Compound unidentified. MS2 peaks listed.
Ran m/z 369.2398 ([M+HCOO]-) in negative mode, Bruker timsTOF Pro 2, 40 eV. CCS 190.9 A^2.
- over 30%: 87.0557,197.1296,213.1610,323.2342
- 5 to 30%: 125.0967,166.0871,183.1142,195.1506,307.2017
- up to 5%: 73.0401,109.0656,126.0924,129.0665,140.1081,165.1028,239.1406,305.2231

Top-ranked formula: C18H32N2O3
Structure, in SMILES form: CC(O)(CNC(=O)CNC(=O)CC1CCCC1)C1CCCCC1
